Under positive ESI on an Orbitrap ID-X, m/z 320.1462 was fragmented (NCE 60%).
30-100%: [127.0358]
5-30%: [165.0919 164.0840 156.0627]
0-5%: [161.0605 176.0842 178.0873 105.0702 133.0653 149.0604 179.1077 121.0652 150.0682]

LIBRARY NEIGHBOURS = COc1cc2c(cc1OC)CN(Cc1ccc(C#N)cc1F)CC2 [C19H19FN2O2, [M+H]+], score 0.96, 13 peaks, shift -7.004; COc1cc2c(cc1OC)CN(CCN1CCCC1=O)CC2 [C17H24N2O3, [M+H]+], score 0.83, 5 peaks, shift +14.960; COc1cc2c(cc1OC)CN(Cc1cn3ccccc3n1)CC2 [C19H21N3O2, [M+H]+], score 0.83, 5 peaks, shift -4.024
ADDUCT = [M+H]+
CANDIDATE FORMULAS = C10H21ClF3N5O (+0.8 ppm), C18H19F2NO2 (+1.7 ppm), C10H18FN7O4 (-4.7 ppm); 18 CHNOPSFCl formulas within 5 ppm
FORMULA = C18H19F2NO2
NAME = 2-[(3,5-difluorophenyl)methyl]-6,7-dimethoxy-1,2,3,4-tetrahydroisoquinoline
SMILES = c1c(F)cc(CN2CCc3cc(OC)c(OC)cc3C2)cc1F
